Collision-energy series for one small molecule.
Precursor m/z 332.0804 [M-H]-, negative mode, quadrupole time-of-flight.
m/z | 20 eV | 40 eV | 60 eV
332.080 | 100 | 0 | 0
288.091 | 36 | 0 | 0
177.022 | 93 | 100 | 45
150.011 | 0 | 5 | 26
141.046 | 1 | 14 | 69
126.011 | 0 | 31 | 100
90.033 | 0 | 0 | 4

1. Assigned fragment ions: 288.091 C15H15ClN3O-; 177.022 C9H6ClN2-; 141.046 C9H5N2-
2. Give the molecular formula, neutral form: C16H16ClN3O3
3. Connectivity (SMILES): CC1(C(=O)O)CCN(C(=O)c2ccn(-c3cccc(Cl)c3)n2)C1
